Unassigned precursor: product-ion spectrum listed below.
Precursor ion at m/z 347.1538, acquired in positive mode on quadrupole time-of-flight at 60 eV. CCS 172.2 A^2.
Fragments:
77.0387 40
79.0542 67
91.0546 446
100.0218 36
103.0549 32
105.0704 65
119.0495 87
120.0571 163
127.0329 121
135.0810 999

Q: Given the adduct [M+H]+, what is the neutral mass? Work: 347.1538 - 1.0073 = 346.1465 Da.
Accurate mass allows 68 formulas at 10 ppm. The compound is C17H22N4O2S (+0.5 ppm, 9 rings plus double bonds).
Fragment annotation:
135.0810 C9H11O+, loss of C8H12N4OS
127.0329 C5H7N2S+, loss of C12H16N2O2
120.0571 C6H6N3+, loss of C11H17NO2S
119.0495 C8H7O+, loss of C9H16N4OS
105.0704 C8H9+, loss of C9H14N4O2S
103.0549 C8H7+, loss of C9H16N4O2S
91.0546 C7H7+, loss of C10H16N4O2S; benzyl/tropylium
79.0542 C6H7+, loss of C11H16N4O2S
77.0387 C6H5+, loss of C11H18N4O2S; phenyl
Substructures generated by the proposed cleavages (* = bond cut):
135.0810 *Cc1ccc(OC)c(C)c1
119.0495 *c1ccc(OC)c(C)c1
105.0704 *Cc1ccc(*)c(C)c1
103.0549 *Cc1ccc(*)c(C)c1
The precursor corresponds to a C17H22N4O2S species with structure COc1ccc(CNC(=O)N2CCN(c3nccs3)CC2)cc1C.
